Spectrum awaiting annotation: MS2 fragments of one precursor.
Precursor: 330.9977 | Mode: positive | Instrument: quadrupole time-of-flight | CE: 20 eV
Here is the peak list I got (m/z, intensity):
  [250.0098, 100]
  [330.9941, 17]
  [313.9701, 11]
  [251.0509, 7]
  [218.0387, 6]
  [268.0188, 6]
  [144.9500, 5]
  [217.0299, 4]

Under [M+H]+, neutral M equals 330.9977 - 1.0073 = 329.9904 Da.
formula_candidates=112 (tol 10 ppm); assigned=C12H11ClN2O3S2; error=+1.4 ppm; rdbe=8
Fragment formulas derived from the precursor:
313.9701 C12H9ClNO3S2+, loss of ammonia (H3N)
250.0098 C12H9ClNOS+, loss of H3NO2S
144.9500 C5H2ClOS+, loss of C7H10N2O2S
Verdict: Cc1ccc(NC(=O)c2sccc2Cl)cc1S(N)(=O)=O (formula C12H11ClN2O3S2).
